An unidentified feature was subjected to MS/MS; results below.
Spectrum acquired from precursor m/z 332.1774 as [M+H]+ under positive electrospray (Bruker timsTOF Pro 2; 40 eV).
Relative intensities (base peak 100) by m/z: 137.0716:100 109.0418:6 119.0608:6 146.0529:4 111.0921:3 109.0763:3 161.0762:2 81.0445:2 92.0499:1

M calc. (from [M+H]+): 332.1774 - 1.0073 = 331.1701 Da
Taking C18H22FN3O2 from the 34 candidates at 10 ppm (+1.6 ppm error, RDBE 9).
What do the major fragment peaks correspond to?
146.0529 C10H7F+, loss of C8H16N3O2
119.0608 C7H7N2+, loss of C11H16FNO2
111.0921 C6H11N2+, loss of C12H12FNO2
Pretty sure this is N-{[(2R,3S)-2-(4-fluorophenyl)oxolan-3-yl]methyl}-5-propyl-1H-pyrazole-4-carboxamide, C18H22FN3O2, SMILES CCCc1[nH]ncc1C(=O)NCC1CCOC1c1ccc(F)cc1.
